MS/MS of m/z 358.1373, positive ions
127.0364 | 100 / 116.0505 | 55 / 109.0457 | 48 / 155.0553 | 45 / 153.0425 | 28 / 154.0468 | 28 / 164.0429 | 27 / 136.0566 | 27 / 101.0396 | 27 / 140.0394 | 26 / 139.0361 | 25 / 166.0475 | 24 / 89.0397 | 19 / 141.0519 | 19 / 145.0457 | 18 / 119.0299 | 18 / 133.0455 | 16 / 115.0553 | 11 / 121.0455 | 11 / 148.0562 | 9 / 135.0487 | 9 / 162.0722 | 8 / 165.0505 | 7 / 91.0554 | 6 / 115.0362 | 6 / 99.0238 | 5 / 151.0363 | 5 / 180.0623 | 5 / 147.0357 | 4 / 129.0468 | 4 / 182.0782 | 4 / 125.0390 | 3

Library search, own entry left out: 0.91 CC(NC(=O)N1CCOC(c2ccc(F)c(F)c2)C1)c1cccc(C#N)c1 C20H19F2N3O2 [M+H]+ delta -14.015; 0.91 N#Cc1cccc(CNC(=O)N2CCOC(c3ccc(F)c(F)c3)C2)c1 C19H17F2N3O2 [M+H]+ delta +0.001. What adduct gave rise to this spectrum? [M+H]+. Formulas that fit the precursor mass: C11H19ClF3N7O (+2.4 ppm), C19H17F2N3O2 (+3.2 ppm), C15H23ClF3NO3 (-5.1 ppm), C14H15F4N7 (-7.0 ppm), C9H21F2N9S2 (-8.2 ppm); 76 CHNOPSFCl formulas within 10 ppm. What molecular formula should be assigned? C19H17F2N3O2. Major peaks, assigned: 155.0553 C8H7F2N+; 154.0468 C8H6F2N+; 127.0364 C7H5F2+. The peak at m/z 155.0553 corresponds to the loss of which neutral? C11H11N2O2. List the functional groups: nitrile, urea, benzene ring, morpholine, aryl fluoride. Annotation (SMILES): N#Cc1ccc(CNC(=O)N2CCOC(c3ccc(F)c(F)c3)C2)cc1. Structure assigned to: N-[(4-cyanophenyl)methyl]-2-(3,4-difluorophenyl)morpholine-4-carboxamide. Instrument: Bruker timsTOF Pro 2. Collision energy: 60 eV. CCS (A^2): 190.9.
